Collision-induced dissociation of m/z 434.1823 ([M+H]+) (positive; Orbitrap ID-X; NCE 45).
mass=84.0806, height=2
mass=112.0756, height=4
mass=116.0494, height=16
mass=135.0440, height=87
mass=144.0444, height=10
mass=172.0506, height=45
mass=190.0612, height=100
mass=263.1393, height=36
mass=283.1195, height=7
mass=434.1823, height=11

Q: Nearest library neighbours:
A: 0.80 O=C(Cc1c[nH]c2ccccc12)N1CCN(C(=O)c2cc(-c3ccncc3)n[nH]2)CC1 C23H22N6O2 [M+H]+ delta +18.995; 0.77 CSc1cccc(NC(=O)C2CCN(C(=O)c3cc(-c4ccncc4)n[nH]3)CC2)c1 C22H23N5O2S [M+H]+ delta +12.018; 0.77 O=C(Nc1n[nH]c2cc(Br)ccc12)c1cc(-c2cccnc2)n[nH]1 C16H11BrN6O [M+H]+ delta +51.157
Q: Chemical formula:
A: C23H23N5O4
Q: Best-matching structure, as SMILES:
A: O=C(NCc1ccc2c(c1)OCO2)C1CCCN(C(=O)c2cc(-c3ccncc3)n[nH]2)C1
Q: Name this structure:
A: N-[(2H-1,3-BENZODIOXOL-5-YL)METHYL]-1-[5-(PYRIDIN-4-YL)-1H-PYRAZOLE-3-CARBONYL]PIPERIDINE-3-CARBOXAMIDE
